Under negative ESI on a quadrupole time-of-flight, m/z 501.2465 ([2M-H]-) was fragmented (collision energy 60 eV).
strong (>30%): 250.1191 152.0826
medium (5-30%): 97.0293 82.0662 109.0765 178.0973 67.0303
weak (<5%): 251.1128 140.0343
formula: C12H17N3O3
fragments: 250.1191 C12H16N3O3-; 178.0973 C9H12N3O-; 152.0826 C7H10N3O-; 109.0765 C6H9N2-; 97.0293 C5H5O2-; 82.0662 C5H8N-; 67.0303 C3H3N2-
rdbe: 6
smiles: n1ccc(C(=O)NC2CC(C(=O)O)C2)n1CCC
